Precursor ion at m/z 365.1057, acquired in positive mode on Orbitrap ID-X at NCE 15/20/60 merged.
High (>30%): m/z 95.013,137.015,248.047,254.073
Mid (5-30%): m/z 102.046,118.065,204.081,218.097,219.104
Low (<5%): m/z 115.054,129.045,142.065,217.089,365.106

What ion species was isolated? [M+H]+. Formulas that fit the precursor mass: C9H22FN4O6PS (+0.7 ppm), C21H17ClN2O2 (+1.6 ppm), C9H20ClF2N6O3P (-1.9 ppm), C13H18ClF5N2O2 (+2.0 ppm), C15H18F2O8 (+4.0 ppm); 65 CHNOPSFCl formulas within 5 ppm. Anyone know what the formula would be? C21H17ClN2O2. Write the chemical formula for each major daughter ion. 254.073 C16H13ClN+; 248.047 C13H11ClNO2+; 95.013 C5H3O2+. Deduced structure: O=C(NCC(c1ccccc1Cl)c1c[nH]c2ccccc12)c1ccco1. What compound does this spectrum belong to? N-[2-(2-chlorophenyl)-2-(1H-indol-3-yl)ethyl]furan-2-carboxamide.
